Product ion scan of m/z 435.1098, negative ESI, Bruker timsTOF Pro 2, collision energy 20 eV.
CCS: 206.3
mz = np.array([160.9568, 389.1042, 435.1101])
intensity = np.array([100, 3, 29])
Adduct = [M+HCOO]-
Formula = C17H24Cl2N2O4
Fragments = 160.9568 C6H3Cl2O-
Smiles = CC(C)OC1CC(NC(=O)NCC(O)COc2cccc(Cl)c2Cl)C1
Name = 1-[3-(2,3-dichlorophenoxy)-2-hydroxypropyl]-3-[3-(propan-2-yloxy)cyclobutyl]urea
